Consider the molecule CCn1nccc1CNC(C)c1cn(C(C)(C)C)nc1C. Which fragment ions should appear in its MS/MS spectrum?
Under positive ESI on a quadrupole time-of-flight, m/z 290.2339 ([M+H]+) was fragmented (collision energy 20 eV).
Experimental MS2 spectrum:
strong (>30%): 234.1718
medium (5-30%): 109.0767 152.1191 290.2335
weak (<5%): 97.0765 126.1026
CCS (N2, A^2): 165.7
